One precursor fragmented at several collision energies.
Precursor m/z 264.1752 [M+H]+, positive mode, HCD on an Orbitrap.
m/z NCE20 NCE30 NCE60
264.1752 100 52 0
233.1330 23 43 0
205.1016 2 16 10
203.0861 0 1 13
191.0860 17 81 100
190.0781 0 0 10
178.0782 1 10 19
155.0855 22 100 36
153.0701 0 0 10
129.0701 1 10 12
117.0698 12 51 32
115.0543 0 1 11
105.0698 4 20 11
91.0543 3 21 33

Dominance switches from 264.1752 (C19H22N+) to 191.0860 (C15H11+) across the collision energy range.
Question: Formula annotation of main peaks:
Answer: 233.1330 C18H17+, 205.1016 C16H13+, 203.0861 C16H11+, 191.0860 C15H11+, 178.0782 C14H10+, 155.0855 C12H11+, 129.0701 C10H9+, 117.0698 C9H9+
Question: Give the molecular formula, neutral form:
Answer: C19H21N
Question: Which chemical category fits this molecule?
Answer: Benzenoids / Dibenzocycloheptenes
Question: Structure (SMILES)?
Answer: CNCCCC1c2ccccc2C=Cc2ccccc21
Question: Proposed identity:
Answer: protriptyline
